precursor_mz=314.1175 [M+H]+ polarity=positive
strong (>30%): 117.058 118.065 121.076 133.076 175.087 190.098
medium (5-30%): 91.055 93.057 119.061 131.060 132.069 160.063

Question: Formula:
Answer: C13H19N3O4S
Question: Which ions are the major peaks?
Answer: 190.098 C10H12N3O+, 175.087 C10H11N2O+, 121.076 C7H9N2+, 118.065 C8H8N+, 117.058 C8H7N+
Question: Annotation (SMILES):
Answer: C1(=O)CC(NS(=O)(=O)CCOC)C(c2cccnc2)N1C
Question: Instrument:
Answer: Bruker timsTOF Pro 2
Question: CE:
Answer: 40 eV
Question: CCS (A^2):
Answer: 172.1
